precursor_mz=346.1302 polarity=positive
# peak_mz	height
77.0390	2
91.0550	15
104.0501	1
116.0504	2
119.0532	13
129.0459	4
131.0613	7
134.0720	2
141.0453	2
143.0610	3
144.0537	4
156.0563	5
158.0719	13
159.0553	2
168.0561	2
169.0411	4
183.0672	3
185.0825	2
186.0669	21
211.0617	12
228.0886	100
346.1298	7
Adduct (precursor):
[M+H]+
Elemental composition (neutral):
C19H15N5O2
Neutral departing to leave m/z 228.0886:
C8H6O
What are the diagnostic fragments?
91.0550 = benzyl/tropylium
SMILES:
O=c1[nH]c(NC2COc3ccccc32)nc2c1cnn2-c1ccccc1
Instrument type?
Bruker timsTOF Pro 2
CE:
stepped 20/40/60 eV
CCS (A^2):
183.9
